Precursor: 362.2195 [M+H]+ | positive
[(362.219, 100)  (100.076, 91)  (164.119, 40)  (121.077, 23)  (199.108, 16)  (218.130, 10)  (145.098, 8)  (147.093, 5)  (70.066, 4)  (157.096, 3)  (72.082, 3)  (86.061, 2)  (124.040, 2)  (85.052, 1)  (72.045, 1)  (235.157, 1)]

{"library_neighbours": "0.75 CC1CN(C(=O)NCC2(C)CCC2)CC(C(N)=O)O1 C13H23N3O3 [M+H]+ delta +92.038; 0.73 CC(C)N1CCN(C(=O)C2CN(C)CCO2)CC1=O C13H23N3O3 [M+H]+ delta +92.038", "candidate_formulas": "C15H28FN5O4 (-0.9 ppm), C18H27N5O3 (+2.3 ppm), C15H28F5N3O (-8.4 ppm); 25 CHNOPSFCl formulas within 10 ppm", "formula": "C18H27N5O3", "precursor_ion": "C18H28N5O3+", "smiles": "C1CN(C(=O)CCNC(=O)C2CN(C)CCO2)CCN1c1ccccn1", "instrument": "Bruker timsTOF Pro 2", "collision_energy": "20/40/60 eV combined", "ccs": "184.3"}
